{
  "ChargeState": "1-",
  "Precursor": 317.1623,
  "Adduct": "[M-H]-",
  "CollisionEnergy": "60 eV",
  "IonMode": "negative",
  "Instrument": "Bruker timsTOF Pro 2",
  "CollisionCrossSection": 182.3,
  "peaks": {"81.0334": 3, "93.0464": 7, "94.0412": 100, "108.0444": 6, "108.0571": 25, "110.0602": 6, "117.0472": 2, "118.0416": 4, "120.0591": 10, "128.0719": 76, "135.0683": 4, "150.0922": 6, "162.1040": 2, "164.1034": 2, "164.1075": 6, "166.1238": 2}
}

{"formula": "C16H22N4O3", "smiles": "O=C(O)C1CCCCN1C(=O)C1CCN(c2cnccn2)CC1", "name": "(2R)-1-[1-(pyrazin-2-yl)piperidine-4-carbonyl]piperidine-2-carboxylic acid"}
